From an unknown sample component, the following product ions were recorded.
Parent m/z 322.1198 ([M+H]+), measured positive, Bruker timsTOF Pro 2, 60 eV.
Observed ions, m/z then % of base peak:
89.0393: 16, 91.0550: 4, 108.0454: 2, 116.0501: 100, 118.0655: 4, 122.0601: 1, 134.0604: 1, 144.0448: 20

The [M+H]+ assignment implies a neutral mass of 322.1198 - 1.0073 = 321.1125 Da.
Of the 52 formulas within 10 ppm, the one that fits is C18H15N3O3 (+3.7 ppm, RDBE 13).
Fragment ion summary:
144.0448 C9H6NO+, loss of C9H10N2O2
118.0655 C8H8N+, loss of C10H8N2O3
116.0501 C8H6N+, loss of C10H10N2O3
91.0550 C7H7+, loss of C11H9N3O3
89.0393 C7H5+, loss of C11H11N3O3
Putative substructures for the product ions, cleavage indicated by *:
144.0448 *C(=O)c1ccc2[nH]ccc2c1
118.0655 *c1ccc2[nH]ccc2c1
116.0501 *c1ccc2[nH]ccc2c1
Match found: C18H15N3O3 / CN1C(=O)COc2ccc(NC(=O)c3ccc4[nH]ccc4c3)cc21
